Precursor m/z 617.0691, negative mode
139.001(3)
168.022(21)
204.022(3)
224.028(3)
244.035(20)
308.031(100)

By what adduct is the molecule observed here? [2M-H]-
Elemental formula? C12H11ClF3NO3
Precursor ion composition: C24H21Cl2F6N2O6-
Assigned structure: Cc1cc(Cl)ccc1C(=O)NC(CC(=O)O)C(F)(F)F
Instrument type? Bruker timsTOF Pro 2
Collision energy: stepped 20/40/60 eV
CCS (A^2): 212.3
